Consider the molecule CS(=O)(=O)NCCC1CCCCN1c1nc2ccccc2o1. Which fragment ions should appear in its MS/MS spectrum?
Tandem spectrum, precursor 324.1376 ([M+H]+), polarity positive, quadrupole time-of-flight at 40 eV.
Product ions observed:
324.1377 [58] 229.1340 [49] 228.1494 [10] 217.1335 [13] 201.1028 [33] 187.0869 [11] 173.0714 [10] 148.0427 [6] 147.0556 [100] 135.0556 [87] 134.0477 [9] 110.0966 [6] 108.0117 [33] 95.0858 [30] 93.0700 [6] 67.0543 [10]
